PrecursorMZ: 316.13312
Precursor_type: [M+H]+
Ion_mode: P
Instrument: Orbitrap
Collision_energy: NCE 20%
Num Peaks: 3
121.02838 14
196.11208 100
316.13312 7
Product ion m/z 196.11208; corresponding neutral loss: C7H4O2
Molecular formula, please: C21H17NO2
Total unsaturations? 14
Molecular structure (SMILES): Oc1ccccc1C1=NC(c2ccccc2)C(c2ccccc2)O1
